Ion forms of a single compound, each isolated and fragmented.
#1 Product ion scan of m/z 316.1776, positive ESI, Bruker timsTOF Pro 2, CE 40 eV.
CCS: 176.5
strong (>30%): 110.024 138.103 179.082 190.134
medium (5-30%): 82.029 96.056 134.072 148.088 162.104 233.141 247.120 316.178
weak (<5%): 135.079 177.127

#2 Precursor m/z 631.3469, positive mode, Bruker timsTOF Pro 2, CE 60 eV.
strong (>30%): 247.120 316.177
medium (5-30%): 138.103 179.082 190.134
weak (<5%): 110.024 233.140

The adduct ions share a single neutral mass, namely 315.1703 from 316.1776 as [M+H]+, 315.1698 from 631.3469 as [2M+H]+.
{"formula": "C16H21N5O2", "fragments": "from the [2M+H]+ precursor, 316.177 C16H22N5O2+; 190.134 C11H16N3+; 179.082 C9H11N2O2+; 138.103 C7H12N3+; 110.024 C5H4NO2+", "smiles": "Cc1cc(C(=O)N2CCCC2c2nnc3n2CCCCC3)on1"}
